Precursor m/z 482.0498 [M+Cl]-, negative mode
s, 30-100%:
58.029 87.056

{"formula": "C21H21NO6S2", "precursor_ion": "C21H21ClNO6S2-", "groups": "sulfone, methoxy, sulfonamide, benzene ring, furan", "smiles": "COc1ccc(-c2ccc(S(=O)(=O)N3CC(S(=O)(=O)Cc4ccco4)C3)cc2)cc1", "instrument": "Orbitrap ID-X", "collision_energy": "60% (normalized)"}
